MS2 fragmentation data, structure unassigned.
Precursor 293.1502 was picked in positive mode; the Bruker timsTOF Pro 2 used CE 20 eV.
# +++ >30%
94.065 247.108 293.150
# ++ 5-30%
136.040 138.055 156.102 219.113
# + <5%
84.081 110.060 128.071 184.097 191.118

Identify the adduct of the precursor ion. [M+H]+. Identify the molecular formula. C15H20N2O4. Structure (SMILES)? CCOC(=O)C1CCCN(C(=O)c2cc(C3CC3)on2)C1.
